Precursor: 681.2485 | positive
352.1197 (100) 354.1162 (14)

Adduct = [2M+Na]+
Formula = C18H20ClN3O
Instrument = Bruker timsTOF Pro 2
Collision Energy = 40 eV
Ccs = 251.8
